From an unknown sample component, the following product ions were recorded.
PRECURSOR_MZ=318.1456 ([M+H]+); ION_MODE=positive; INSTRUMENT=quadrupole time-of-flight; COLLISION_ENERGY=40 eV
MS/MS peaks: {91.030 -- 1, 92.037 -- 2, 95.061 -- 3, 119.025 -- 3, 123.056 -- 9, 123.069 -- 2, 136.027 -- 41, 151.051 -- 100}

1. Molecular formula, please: C16H19N3O4
2. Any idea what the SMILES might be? O1CCN(C(=O)Nc2cccnc2OC)CC1c1ccc(C)o1
